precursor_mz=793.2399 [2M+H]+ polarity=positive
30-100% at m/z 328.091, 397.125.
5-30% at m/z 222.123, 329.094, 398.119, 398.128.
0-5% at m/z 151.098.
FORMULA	C19H17FN6OS
FRAGMENTS	397.125 C19H18FN6OS+, 328.091 C17H15FN3OS+, 151.098 C7H11N4+
SMILES	O=c1[nH]c(CN2CCCC2c2ncn[nH]2)nc2cc(-c3ccc(F)cc3)sc12
INSTRUMENT	Bruker timsTOF Pro 2
COLLISION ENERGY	40 eV
CCS	272.8
